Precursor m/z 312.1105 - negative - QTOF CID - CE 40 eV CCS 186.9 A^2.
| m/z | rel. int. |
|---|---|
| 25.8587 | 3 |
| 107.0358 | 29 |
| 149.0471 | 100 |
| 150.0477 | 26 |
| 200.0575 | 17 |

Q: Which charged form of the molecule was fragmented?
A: [M-H]-
Q: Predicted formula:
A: C15H15N5O3
Q: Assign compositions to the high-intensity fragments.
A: 149.0471 C6H5N4O-; 107.0358 C4H3N4-
Q: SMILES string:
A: CCOC(=O)Nc1cccc(Oc2cc(C)nc3ncnn23)c1
